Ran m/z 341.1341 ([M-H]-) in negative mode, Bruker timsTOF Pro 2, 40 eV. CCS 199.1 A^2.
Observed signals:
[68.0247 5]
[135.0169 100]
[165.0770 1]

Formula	C14H17F3N6O
Precursor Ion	C14H16F3N6O-
Fragments	135.0169 C4H2F3N2-; 68.0247 C2H2N3-
Smiles	CC(NC(=O)c1cc(C(F)(F)F)nn1C1CC1)C(C)n1cncn1
